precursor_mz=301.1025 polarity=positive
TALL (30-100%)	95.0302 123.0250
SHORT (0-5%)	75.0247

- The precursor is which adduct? [M+H]+
- What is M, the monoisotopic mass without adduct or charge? 300.0944
- Candidate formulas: C13H17FN2O3S (+2.8 ppm), C7H18FN6O2PS (+6.2 ppm), C13H20ClF3S (+8.6 ppm), C11H17ClN6S (+9.4 ppm); 47 CHNOPSFCl formulas within 10 ppm
- Suggest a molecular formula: C13H17FN2O3S
- Assign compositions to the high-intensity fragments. 123.0250 C7H4FO+; 95.0302 C6H4F+
- Best-matching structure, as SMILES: N1(C(=O)c2ccc(F)cc2)CCC(S(=O)(=O)NCC)C1
- Can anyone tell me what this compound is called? N-ethyl-1-(4-fluorobenzoyl)pyrrolidine-3-sulfonamide
- Instrument: Bruker timsTOF Pro 2
- Collision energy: 40 eV
- Collision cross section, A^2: 164.5
